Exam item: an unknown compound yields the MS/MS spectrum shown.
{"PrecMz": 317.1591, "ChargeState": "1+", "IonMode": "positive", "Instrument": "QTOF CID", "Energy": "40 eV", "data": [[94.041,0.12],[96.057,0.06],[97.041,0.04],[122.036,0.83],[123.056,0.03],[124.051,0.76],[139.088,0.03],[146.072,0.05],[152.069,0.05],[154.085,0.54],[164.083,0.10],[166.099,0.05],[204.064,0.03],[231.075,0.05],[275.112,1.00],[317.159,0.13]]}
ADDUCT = [M+H]+
FRAGMENTS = 275.112 C11H14F3N4O+, 124.051 C5H6N3O+, 122.036 C5H4N3O+
NEUTRAL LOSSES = C3H6 (propene) to 275.112
FORMULA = C14H19F3N4O
SMILES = CC(C)Nc1nnccc1C(=O)N1CCCC(C(F)(F)F)C1
